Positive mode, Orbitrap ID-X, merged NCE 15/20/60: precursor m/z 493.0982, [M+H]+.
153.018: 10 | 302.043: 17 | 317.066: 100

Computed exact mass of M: 492.0904. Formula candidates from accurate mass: C22H20O13 (+1.1 ppm), C25H10F2N8O2 (+2.9 ppm), C17H14F2N10O4S (+4.3 ppm), C32H16N2O2S (-4.7 ppm); 264 CHNOPSFCl formulas within 5 ppm. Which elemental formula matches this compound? C22H20O13. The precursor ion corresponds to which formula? C22H21O13+. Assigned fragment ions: 317.066 C16H13O7+; 302.043 C15H10O7+; 153.018 C7H5O4+. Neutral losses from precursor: C6H8O6 (an anhydro-hexuronic acid) to 317.066. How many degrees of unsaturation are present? 13. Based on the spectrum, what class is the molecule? Phenylpropanoids and polyketides > Flavonoids > Flavonoid glycosides. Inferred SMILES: COc1cc(-c2oc3cc(O)cc(O)c3c(=O)c2OC2OC(C(=O)O)C(O)C(O)C2O)ccc1O. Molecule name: Isorhamnetin 3-glucuronide.
